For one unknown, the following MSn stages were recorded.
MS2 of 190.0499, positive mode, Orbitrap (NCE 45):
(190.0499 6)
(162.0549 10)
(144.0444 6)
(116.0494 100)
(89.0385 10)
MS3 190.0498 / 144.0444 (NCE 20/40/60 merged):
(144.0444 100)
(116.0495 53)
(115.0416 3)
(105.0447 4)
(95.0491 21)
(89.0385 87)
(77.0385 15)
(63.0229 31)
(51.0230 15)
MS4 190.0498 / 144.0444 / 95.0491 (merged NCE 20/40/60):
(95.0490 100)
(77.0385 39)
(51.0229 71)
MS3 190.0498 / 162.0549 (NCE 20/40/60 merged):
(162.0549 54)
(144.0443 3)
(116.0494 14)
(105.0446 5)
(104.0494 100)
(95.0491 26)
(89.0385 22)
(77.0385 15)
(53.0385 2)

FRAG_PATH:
C10H8NO3+, minus CH2O2 gives C9H6NO+
C10H8NO3+, minus CO gives C9H8NO2+
Which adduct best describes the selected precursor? [M+H]+
Deduce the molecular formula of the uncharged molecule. C10H7NO3
Which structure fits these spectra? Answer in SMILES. O=C(O)c1coc(-c2ccccc2)n1
